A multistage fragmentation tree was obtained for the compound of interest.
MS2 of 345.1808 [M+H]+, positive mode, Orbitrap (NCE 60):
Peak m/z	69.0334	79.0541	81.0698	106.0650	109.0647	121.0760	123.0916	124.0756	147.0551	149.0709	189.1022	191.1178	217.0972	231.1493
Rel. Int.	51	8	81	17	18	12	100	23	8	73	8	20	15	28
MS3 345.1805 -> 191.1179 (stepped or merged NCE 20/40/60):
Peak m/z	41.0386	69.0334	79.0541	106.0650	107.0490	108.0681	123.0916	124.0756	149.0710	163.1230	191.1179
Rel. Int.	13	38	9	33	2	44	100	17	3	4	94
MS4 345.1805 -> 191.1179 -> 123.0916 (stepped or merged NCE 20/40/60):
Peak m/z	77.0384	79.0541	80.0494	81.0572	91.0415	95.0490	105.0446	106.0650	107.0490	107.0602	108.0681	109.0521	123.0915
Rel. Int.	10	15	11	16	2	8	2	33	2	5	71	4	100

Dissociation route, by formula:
C19H25N2O4+ -(C8H10O3)-> C11H15N2O+ -(C4H4O)-> C7H11N2+
Candidate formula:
C19H24N2O4
What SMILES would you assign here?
C1CCCC(C(=O)O)C1C(=O)Nc1cccc(NC(=O)C2CC2)c1C
